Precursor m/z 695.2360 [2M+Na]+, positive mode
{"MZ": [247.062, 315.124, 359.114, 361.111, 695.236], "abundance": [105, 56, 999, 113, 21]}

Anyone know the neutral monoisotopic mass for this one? 336.1241. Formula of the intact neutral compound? C17H21ClN2O3. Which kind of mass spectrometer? Bruker timsTOF Pro 2. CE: 20/40/60 eV combined. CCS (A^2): 243.1.
